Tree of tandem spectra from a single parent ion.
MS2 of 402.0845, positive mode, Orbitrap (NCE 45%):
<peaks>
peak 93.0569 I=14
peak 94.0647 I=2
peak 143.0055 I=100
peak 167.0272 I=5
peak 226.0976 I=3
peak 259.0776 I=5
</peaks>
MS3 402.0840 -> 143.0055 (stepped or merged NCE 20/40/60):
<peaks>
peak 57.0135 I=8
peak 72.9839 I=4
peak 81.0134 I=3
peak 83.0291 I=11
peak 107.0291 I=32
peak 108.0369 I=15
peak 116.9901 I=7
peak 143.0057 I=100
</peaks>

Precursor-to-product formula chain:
C20H18ClFN3OS+ -(C13H13N3OS)-> C7H5ClF+
1. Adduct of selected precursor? [M+H]+
2. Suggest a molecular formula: C20H17ClFN3OS
3. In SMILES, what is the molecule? O=c1nc(SCc2c(F)cccc2Cl)c2c(n1Cc1ccccn1)CCC2
